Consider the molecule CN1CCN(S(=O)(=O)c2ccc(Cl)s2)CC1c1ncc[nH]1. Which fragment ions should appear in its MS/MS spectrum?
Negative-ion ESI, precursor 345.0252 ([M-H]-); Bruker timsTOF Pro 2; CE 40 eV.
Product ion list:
strong (>30%): 159.002
medium (5-30%): 80.981 [C4HS-] 116.957 [C4H2ClS-] 122.072 [C6H8N3-] 135.003 166.973
weak (<5%): 91.030 [C5H3N2-] 107.051 159.953 [C4H2NO2S2-] 173.017
